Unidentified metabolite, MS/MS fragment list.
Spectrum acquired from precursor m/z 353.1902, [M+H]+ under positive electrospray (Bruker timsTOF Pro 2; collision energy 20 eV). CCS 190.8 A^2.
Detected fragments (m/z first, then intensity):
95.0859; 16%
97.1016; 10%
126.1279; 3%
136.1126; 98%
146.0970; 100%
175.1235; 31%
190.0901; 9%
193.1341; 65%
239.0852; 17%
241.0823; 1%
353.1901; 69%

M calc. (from [M+H]+): 353.1902 - 1.0073 = 352.1829 Da
formula_candidates=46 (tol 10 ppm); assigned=C18H28N2O3S; error=+2.4 ppm; rdbe=6
Observed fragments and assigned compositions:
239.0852 C11H15N2O2S+, loss of C7H14O
193.1341 C11H17N2O+, loss of C7H12O2S
175.1235 C11H15N2+, loss of C7H14O3S
146.0970 C10H12N+, loss of C8H17NO3S
136.1126 C9H14N+, loss of C9H15NO3S
Fragment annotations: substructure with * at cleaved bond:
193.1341 *NCC(=O)Nc1c(C)cc(C)cc1C
136.1126 *Nc1c(C)cc(C)cc1C
All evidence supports C18H28N2O3S with the connectivity Cc1cc(C)c(NC(=O)CNS(=O)(=O)CC2CCCCC2)c(C)c1.
